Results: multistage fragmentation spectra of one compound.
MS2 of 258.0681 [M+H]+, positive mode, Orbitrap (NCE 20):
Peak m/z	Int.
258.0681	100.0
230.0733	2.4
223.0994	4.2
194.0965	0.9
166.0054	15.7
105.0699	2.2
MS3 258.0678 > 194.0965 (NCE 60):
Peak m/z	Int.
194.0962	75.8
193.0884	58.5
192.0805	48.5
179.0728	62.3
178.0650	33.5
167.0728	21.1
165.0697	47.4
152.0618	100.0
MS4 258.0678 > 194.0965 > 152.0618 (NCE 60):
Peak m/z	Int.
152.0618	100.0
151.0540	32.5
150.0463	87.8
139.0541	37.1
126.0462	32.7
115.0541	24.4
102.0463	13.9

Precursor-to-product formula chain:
C15H13ClNO+ -(CHClO)-> C14H12N+ -(C2H4N)-> C12H8+
FORMULA	C15H12ClNO
SMILES	Cc1ccc(C2=Nc3ccc(Cl)cc3OC2)cc1
